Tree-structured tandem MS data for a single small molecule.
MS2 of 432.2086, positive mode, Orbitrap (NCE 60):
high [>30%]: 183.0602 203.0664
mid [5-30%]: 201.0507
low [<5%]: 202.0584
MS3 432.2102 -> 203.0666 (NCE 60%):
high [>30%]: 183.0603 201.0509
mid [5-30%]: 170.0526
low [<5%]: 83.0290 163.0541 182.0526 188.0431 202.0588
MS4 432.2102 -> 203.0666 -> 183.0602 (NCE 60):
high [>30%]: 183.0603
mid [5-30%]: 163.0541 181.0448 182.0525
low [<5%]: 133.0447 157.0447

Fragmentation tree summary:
C23H28F2N3O3+ -(C10H19N3O3)-> C13H9F2+ -(FH)-> C13H8F+
How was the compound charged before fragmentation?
[M+H]+
Which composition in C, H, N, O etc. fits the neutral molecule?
C23H27F2N3O3
Give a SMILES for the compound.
CC(C)C(NC(=O)N1CCN(C(c2ccc(F)cc2)c2ccc(F)cc2)CC1)C(=O)O
